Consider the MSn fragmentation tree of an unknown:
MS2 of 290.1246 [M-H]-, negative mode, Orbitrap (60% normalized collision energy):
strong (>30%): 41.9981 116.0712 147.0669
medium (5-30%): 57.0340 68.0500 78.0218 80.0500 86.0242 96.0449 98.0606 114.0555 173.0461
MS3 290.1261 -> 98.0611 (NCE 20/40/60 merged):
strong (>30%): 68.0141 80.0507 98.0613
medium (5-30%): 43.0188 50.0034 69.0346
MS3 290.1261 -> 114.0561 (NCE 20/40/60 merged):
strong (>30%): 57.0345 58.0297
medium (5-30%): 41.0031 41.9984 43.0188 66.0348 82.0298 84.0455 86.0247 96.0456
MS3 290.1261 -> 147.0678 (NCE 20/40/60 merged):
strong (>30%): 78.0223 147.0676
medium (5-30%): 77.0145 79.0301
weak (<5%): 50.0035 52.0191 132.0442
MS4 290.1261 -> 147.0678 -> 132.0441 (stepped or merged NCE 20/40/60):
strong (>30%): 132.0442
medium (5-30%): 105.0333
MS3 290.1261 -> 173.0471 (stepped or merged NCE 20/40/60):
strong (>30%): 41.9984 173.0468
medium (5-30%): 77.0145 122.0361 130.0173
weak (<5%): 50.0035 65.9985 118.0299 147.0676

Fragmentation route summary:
C13H16N5O3- -(C8H8N4O2)-> C5H8NO-
C13H16N5O3- -(C8H8N4O)-> C5H8NO2-
C13H16N5O3- -(C6H9NO3)-> C7H7N4- -(CH3)-> C6H4N4-
C13H16N5O3- -(C5H11NO2)-> C8H5N4O-
Which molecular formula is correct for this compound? C13H17N5O3. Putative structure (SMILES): C1(O)CC(CO)N(C(=O)Nc2ccc3nc(C)nn3c2)C1.
